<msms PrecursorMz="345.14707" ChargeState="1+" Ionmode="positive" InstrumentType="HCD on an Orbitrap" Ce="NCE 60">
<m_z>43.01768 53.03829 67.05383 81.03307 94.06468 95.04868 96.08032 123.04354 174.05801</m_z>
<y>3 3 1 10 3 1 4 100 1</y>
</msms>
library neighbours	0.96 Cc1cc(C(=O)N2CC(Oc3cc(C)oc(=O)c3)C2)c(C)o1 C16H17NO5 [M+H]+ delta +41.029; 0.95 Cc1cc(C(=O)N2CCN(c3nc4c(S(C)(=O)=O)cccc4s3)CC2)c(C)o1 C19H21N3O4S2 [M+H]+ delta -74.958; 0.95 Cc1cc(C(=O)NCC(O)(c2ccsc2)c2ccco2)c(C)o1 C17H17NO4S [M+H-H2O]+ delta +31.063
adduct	[M+H]+
formula	C15H24N2O5S
smiles	COC1(CNC(=O)c2cc(C)oc2C)CCN(S(C)(=O)=O)CC1
